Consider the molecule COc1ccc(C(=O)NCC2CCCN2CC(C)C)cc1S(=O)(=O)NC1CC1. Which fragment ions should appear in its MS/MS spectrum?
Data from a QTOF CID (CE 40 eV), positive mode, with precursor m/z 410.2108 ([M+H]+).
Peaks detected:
mz,intensity,formula
254.0491,100,C11H12NO4S+
140.1442,57,C9H18N+
410.2121,32,C20H32N3O4S+
84.0814,12,C5H10N+
289.1916,10,C17H25N2O2+
86.0971,7,C5H12N+
126.1285,6,C8H16N+
337.1220,5,C16H21N2O4S+
261.1966,2,C16H25N2O+
354.1488,2,C16H24N3O4S+
105.0341,2,C7H5O+
CCS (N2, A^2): 207.6
